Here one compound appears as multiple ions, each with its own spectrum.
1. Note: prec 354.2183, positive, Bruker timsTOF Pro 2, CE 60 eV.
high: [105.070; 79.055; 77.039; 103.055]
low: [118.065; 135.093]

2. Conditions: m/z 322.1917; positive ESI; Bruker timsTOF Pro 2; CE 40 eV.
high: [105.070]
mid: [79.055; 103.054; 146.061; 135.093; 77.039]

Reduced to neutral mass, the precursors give 353.2110 from 354.2183 as [M+H]+, 353.2106 from 322.1917 as [M+H-CH3OH]+.
{"formula": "C21H27N3O2", "fragments": "from the [M+H-CH3OH]+ precursor, 146.061 C9H8NO+, 135.093 C8H11N2+, 105.070 C8H9+, 103.054 C8H7+, 79.055 C6H7+", "smiles": "CCN1C(=O)CC(CNCc2cccc(COC)c2)C1c1cccnc1"}
